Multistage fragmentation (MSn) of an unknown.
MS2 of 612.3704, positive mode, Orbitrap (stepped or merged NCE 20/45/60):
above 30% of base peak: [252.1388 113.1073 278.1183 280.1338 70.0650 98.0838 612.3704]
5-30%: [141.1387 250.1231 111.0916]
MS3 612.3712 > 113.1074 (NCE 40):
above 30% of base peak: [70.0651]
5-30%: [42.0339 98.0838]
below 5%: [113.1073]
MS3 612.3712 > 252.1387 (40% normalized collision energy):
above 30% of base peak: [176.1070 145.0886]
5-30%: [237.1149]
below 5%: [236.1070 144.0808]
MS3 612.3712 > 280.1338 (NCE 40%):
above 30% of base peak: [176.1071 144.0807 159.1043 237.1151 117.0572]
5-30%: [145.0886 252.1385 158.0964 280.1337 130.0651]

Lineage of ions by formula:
C37H47FN5O2+ -(C31H34FN3O2)-> C6H13N2+
C37H47FN5O2+ -(C20H29FN4O)-> C17H18NO+
C37H47FN5O2+ -(C19H29FN4)-> C18H18NO2+
adduct: [M+H]+
formula: C37H46FN5O2
smiles: Cc1c(C)n(CCCN2CCN(C)CC2)c2ccc(Oc3cccc(C(=O)N4CCN(CCc5ccc(F)cc5)CC4)c3)cc12
